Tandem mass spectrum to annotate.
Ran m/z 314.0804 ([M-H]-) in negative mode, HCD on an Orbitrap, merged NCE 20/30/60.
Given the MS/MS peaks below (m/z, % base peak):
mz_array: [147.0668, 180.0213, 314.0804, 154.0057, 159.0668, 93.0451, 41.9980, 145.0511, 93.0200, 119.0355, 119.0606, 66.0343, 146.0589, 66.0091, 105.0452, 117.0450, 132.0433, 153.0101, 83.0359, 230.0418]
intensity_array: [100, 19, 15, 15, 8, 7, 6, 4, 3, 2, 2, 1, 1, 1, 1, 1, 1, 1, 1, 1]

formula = C15H14ClN5O
smiles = O=C(NCCCc1cnc2ncnn2c1)c1cccc(Cl)c1
